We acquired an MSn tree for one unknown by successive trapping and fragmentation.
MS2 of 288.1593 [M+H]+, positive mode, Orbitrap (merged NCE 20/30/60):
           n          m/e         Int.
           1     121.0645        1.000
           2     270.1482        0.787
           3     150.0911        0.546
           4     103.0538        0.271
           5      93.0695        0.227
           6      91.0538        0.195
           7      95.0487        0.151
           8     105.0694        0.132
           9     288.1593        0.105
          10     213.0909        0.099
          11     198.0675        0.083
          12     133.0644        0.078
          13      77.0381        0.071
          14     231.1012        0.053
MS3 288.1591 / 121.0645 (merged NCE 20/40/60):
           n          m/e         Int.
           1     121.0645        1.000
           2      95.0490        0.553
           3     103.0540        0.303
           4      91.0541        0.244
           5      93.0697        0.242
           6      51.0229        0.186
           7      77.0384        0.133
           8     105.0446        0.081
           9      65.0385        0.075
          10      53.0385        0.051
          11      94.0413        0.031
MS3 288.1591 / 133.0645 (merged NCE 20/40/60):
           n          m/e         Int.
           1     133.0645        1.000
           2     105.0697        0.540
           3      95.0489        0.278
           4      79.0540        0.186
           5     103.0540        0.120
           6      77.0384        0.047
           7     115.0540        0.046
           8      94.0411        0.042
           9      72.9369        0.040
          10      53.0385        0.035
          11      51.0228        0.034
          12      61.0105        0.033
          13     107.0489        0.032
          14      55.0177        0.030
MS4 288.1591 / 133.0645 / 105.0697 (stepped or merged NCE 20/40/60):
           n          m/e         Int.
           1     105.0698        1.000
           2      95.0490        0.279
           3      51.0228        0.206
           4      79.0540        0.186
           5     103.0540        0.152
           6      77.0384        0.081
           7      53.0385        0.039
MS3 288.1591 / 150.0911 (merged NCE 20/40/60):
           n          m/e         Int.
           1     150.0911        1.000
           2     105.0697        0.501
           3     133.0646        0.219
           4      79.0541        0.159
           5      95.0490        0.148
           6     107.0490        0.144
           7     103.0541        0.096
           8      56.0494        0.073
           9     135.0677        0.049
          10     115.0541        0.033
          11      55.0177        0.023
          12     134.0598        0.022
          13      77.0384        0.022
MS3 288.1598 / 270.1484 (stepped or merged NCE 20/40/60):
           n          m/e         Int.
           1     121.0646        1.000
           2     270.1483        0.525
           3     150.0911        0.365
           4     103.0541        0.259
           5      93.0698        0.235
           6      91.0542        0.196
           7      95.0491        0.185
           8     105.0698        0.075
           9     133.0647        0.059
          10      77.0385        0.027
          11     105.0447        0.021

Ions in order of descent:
C17H22NO3+, minus C9H13NO2 gives C8H9O+
C17H22NO3+, minus C8H13NO2 gives C9H9O+, minus CO gives C8H9+
C17H22NO3+, minus C8H10O2 gives C9H12NO+
C17H22NO3+, minus H2O gives C17H20NO2+
FORMULA	C17H21NO3
NAME	ritodrine
SMILES	CC(NCCc1ccc(O)cc1)C(O)c1ccc(O)cc1
